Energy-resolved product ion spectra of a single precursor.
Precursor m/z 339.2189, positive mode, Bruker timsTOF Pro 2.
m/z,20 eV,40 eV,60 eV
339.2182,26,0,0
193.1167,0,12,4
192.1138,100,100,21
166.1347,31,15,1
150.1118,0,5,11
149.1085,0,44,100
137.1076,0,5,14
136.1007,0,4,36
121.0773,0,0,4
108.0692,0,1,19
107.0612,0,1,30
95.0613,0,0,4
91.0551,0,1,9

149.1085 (C9H13N2+) becomes the base peak at high energy, while 192.1138 (C10H14N3O+) holds that role at low energy.
ADDUCT: [M+H]+
FRAGMENTS: 192.1138 C10H14N3O+, 166.1347 C9H16N3+, 149.1085 C9H13N2+, 136.1007 C8H12N2+, 108.0692 C6H8N2+, 107.0612 C6H7N2+
FORMULA: C20H26N4O
NAME: 1-(2-{5H,6H,7H,8H-imidazo[1,2-a]pyridin-2-yl}ethyl)-3-[(2-phenylcyclopropyl)methyl]urea
SMILES: O=C(NCCc1cn2c(n1)CCCC2)NCC1CC1c1ccccc1
